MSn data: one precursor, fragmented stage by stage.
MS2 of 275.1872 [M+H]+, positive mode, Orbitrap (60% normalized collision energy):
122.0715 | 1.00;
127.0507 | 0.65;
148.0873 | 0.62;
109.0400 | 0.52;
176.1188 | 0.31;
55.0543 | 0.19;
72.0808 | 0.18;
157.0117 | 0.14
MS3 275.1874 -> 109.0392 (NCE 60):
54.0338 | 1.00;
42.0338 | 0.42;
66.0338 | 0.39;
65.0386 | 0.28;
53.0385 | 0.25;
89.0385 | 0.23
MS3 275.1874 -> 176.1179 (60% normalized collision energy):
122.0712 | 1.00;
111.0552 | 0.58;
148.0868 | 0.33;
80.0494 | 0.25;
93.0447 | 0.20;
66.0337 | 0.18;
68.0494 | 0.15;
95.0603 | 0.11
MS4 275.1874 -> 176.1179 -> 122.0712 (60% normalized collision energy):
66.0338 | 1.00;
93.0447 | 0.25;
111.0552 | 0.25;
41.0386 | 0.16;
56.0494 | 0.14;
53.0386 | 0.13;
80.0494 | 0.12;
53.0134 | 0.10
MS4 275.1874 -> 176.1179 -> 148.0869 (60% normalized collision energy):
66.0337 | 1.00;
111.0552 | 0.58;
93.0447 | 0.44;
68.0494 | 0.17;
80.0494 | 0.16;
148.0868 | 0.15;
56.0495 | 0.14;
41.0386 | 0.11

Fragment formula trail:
C15H23N4O+ -(C5H9NO)-> C10H14N3+ -(C4H6)-> C6H8N3+
C15H23N4O+ -(C5H9NO)-> C10H14N3+ -(C2H4)-> C8H10N3+
Provide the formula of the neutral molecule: C15H22N4O
Canonical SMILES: Cc1ccnc(N2CCC(C(=O)N3CCCC3)CC2)n1
